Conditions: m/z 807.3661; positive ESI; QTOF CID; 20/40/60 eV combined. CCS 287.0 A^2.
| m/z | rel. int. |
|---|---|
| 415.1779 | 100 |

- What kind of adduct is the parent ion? [2M+Na]+
- Which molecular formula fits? C19H28N4O3S
